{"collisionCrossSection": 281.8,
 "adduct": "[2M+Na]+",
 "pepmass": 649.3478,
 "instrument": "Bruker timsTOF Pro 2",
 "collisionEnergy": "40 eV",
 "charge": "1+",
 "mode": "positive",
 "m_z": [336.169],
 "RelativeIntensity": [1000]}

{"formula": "C18H23N3O2", "rdbe": "9"}
